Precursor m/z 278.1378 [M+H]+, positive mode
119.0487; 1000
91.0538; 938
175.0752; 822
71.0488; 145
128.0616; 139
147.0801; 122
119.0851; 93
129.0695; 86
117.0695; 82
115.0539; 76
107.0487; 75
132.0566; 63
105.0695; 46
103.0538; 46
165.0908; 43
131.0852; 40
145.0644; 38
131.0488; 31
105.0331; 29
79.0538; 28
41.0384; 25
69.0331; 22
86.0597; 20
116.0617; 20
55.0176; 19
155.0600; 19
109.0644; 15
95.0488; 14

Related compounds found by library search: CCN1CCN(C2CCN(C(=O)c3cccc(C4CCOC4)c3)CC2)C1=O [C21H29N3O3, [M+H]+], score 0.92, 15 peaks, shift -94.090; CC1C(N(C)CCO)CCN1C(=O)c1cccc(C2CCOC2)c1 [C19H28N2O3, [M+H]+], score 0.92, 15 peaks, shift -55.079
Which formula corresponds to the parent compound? C15H19NO4
Total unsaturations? 7
Structure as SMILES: CC(CNC(=O)c1cccc(C2CCOC2)c1)C(=O)O
Instrument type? Orbitrap ID-X
Collision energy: 60% (normalized)
